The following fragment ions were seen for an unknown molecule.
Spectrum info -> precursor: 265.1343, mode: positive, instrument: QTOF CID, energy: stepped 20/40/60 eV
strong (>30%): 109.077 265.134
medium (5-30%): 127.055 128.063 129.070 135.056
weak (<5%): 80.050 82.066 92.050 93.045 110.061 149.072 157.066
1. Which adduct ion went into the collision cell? [M+H]+
2. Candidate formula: C17H16N2O
3. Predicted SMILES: c1ncc(NC(=O)C2C3Cc4ccccc4C32)cc1C
